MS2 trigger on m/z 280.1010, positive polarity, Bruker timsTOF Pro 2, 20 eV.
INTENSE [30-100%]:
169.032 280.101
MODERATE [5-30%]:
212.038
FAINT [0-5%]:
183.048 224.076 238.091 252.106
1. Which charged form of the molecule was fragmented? [M+H-H2O]+
2. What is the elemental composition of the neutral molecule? C14H19NO4S
3. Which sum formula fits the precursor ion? C14H18NO3S+
4. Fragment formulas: 224.076 C11H14NO2S+, 212.038 C9H10NO3S+, 169.032 C8H9O2S+
5. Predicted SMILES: CC(O)(C(=O)NCc1cccc(S(C)(=O)=O)c1)C1CC1
6. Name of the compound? 2-cyclopropyl-2-hydroxy-N-[(3-methanesulfonylphenyl)methyl]propanamide
